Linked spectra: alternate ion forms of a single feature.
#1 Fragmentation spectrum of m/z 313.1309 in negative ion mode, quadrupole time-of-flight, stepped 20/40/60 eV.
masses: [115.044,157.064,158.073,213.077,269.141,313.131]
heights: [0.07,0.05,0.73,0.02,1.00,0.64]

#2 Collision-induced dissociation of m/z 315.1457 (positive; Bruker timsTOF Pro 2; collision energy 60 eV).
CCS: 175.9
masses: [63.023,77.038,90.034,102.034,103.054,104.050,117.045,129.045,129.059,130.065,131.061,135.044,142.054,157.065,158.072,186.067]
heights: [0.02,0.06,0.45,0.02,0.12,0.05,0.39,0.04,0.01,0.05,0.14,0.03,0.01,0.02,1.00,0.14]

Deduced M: 314.1382 from 313.1309 as [M-H]-, 314.1384 from 315.1457 as [M+H]+.
Which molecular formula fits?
C16H18N4O3
List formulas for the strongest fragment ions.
from the [M-H]- precursor, 269.141 C15H17N4O-, 158.073 C9H8N3-, 157.064 C11H9O-, 115.044 C8H5N-
Identified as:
1-[4-(5-methyl-4H-1,2,4-triazol-3-yl)benzoyl]piperidine-3-carboxylic acid
Elucidated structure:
Cc1nnc(-c2ccc(C(=O)N3CCCC(C(=O)O)C3)cc2)[nH]1
